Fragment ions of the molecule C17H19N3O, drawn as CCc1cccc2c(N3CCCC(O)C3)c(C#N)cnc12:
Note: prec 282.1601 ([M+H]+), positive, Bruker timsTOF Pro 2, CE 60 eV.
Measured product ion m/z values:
154.055 166
157.079 164
167.061 139
168.068 195
180.058 155
181.067 496
182.074 505
183.079 999
194.072 210
195.081 231
196.089 198
210.103 350
